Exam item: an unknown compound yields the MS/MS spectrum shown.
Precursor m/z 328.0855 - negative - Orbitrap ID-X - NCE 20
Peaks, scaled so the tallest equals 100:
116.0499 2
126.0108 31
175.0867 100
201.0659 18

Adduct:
[M-H]-
Molecular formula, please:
C17H16ClN3O2
Connectivity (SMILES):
CNC(=O)C1Cc2ccccc2N1C(=O)Nc1ccccc1Cl
